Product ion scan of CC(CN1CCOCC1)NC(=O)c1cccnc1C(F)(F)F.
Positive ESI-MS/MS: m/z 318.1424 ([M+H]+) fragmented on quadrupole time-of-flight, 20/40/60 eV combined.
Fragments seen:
Ion m/z,Rel. Int.
96.025,11
103.030,9
131.024,19
146.021,54
151.031,30
153.026,7
174.017,62
191.062,19
231.074,100
318.143,84
Ion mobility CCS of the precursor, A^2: 165.0
